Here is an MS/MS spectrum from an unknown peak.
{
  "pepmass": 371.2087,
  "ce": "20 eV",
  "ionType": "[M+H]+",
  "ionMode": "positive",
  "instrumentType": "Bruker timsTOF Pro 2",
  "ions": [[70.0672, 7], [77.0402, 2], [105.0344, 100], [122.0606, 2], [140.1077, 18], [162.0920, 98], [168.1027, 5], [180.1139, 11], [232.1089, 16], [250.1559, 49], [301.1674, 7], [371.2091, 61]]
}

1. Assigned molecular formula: C20H26N4O3
2. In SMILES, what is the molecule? CC(C)C(=O)N1CCCC1c1nc(C(C)(C)NC(=O)c2ccccc2)no1
